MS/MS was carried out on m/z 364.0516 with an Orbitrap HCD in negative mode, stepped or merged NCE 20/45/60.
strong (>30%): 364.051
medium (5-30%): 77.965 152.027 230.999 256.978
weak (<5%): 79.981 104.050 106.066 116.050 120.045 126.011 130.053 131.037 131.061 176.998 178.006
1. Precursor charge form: [M-H]-
2. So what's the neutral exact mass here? 365.0601
3. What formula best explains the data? C16H16ClN3O3S
4. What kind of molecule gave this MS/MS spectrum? Benzodiazines
5. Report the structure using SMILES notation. Cc1ccccc1N1C(=O)c2cc(S(N)(=O)=O)c(Cl)cc2NC1C
6. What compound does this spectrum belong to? BIDD:GT0410
